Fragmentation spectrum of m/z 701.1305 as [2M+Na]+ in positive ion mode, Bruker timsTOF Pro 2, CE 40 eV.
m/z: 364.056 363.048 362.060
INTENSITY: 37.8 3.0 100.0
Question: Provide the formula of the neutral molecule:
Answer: C16H18ClNO3S
